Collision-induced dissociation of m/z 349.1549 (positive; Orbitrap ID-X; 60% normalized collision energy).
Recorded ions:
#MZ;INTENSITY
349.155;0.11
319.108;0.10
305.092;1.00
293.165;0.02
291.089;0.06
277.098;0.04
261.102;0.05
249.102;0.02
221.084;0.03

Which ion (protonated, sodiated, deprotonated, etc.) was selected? [M+H]+
Which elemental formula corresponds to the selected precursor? C21H21N2O3+
Base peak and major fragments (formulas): 319.108 C19H15N2O3+; 305.092 C18H13N2O3+; 261.102 C17H13N2O+
Determine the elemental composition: C21H20N2O3
Rings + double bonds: 13
Inferred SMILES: CCN(CC)c1ccc2cc(-c3nc4cc(C)ccc4o3)c(=O)oc2c1
